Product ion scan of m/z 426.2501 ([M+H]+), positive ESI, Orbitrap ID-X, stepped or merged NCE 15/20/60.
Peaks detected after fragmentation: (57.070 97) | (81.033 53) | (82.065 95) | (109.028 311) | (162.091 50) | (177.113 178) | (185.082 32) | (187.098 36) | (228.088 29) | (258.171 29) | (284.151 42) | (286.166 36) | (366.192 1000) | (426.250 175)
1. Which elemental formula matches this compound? C23H31N5O3
2. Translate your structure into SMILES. CC(C)OCc1ccc(C(=O)N2CCC(c3nnc4ccc(C(C)(C)C)nn34)CC2)o1
